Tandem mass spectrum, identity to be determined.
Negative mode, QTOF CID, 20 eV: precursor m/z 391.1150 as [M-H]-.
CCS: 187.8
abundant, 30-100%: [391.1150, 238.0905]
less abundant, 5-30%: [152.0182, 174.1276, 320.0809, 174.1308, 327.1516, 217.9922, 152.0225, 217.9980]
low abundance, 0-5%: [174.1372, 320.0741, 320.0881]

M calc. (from [M-H]-): 391.1150 + 1.0073 = 392.1223 Da
Filtering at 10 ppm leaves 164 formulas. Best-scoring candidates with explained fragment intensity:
C13H25N6O2PS2 +1.2 ppm, 98%
C19H24N2O3S2 -1.4 ppm, 98%
C10H26FN6O3PS2 -1.7 ppm, 94%
C17H18F2N6OS -2.1 ppm, 93%
Candidate C19H24N2O3S2 preferred (-1.4 ppm, RDBE 9); candidates such as C13H25N6O2PS2 achieve the same coverage only with more heteroatom kinds.
Main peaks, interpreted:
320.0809 C16H18NO2S2-, loss of C3H5NO
238.0905 C12H16NO2S-, loss of C7H7NOS
174.1276 C12H16N-, loss of C7H7NO3S2
152.0182 C7H6NOS-, loss of C12H17NO2S
Record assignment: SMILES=c1(CNC(C)=O)ccc(S(=O)(=O)N2CCc3cc(C(C)(C)C)ccc32)s1; formula=C19H24N2O3S2
